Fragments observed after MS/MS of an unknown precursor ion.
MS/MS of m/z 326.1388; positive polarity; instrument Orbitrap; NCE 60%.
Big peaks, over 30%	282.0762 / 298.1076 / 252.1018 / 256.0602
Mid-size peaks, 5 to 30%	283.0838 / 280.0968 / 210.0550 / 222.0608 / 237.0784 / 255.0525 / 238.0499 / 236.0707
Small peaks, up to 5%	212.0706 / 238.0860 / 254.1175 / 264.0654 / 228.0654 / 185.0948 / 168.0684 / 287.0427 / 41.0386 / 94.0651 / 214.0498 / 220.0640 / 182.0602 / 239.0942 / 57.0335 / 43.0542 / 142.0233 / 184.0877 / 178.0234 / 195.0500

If [M+H]+ is correct, the neutral compound is 326.1388 - 1.0073 = 325.1315 Da.
Candidates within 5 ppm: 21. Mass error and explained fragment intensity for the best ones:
C10H21FN5O4P 0.0 ppm, 90%
C19H19NO4 +0.4 ppm, 92%
C11H21ClFN5O3 -0.5 ppm, 85%
C11H20F5NO4 +0.8 ppm, 87%
C9H17F2N7O4 +1.6 ppm, 88%
The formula C19H19NO4 best accounts for the observed fragments, at +0.4 ppm and RDBE 11.
So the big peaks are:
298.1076 C17H16NO4+, loss of ethylene (C2H4)
283.0838 C16H13NO4+, loss of C3H7
282.0762 C16H12NO4+, loss of C3H8
280.0968 C17H14NO3+, loss of ethanol (C2H6O)
256.0602 C14H10NO4+, loss of C5H10
255.0525 C14H9NO4+, loss of C5H11
252.1018 C16H14NO2+, loss of C3H6O2
237.0784 C15H11NO2+, loss of C4H9O2
210.0550 C13H8NO2+, loss of C6H12O2
Observed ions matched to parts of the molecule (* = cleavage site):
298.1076 *OC(=O)c1cc2c(=O)c3cc(C(C)C)ccc3oc2nc1C
283.0838 *c1ccc2oc3nc(C)c(C(=O)OCC)cc3c(=O)c2c1
282.0762 *c1ccc2oc3nc(C)c(C(=O)OCC)cc3c(=O)c2c1
280.0968 *C(=O)c1cc2c(=O)c3cc(C(C)C)ccc3oc2nc1C
The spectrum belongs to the C19H19NO4 compound CCOC(=O)c1cc2c(=O)c3cc(C(C)C)ccc3oc2nc1C.
